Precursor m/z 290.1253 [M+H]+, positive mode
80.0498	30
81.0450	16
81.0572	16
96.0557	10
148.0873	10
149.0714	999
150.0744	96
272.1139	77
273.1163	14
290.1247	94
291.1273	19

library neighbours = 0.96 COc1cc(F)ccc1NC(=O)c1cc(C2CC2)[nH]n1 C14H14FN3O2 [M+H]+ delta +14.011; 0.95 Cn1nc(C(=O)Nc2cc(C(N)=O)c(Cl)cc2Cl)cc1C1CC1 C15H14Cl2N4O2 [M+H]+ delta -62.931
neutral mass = 289.1175
formula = C13H15N5O3
fragments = 272.1139 C13H14N5O2+, 149.0714 C8H9N2O+
smiles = Cn1nc(C(=O)Nc2ccn(CC(=O)O)n2)cc1C1CC1
name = 2-[3-(5-cyclopropyl-1-methyl-1H-pyrazole-3-amido)-1H-pyrazol-1-yl]acetic acid
instrument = Bruker timsTOF Pro 2
collision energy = 20/40/60 eV combined
ccs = 170.7
